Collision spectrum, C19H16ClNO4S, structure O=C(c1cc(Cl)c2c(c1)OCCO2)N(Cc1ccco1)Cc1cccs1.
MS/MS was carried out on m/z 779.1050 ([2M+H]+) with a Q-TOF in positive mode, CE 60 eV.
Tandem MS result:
0-5%: 226.0251 [C10H9ClNO3+]. 5-30%: 81.0333 [C5H5O+], 226.0282. 30-100%: 97.0110 [C5H5S+], 197.0003 [C9H6ClO3+].
Ion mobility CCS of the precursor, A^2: 266.1
